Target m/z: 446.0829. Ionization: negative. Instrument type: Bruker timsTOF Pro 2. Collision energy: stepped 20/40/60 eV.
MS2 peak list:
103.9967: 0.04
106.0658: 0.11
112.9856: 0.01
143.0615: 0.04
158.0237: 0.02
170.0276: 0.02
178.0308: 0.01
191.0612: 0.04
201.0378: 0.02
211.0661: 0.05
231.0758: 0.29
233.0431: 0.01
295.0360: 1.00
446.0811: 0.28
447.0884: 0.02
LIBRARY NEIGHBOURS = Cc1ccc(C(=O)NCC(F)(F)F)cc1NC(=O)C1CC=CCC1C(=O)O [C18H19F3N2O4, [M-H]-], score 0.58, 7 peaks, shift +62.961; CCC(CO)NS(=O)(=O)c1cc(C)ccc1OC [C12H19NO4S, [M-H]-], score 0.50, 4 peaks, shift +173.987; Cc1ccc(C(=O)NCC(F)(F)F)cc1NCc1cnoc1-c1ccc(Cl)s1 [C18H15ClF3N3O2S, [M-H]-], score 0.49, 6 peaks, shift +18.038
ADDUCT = [M-H]-
NEUTRAL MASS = 447.0898
CANDIDATE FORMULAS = C18H20F3N3O3S2 (+0.8 ppm), C17H16F3N3O8 (+2.7 ppm), C16H17F3N5O5P (-3.9 ppm); 306 CHNOPSFCl formulas within 10 ppm
FORMULA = C18H20F3N3O3S2
PRECURSOR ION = C18H19F3N3O3S2-
FRAGMENTS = 106.0658 C7H8N-
RDBE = 9
GROUPS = amide; sulfonamide; benzene ring; thiazole; trifluoromethyl
SMILES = Cc1nc2c(s1)C(N(C)S(=O)(=O)c1ccc(C(=O)NCC(F)(F)F)cc1)CCC2
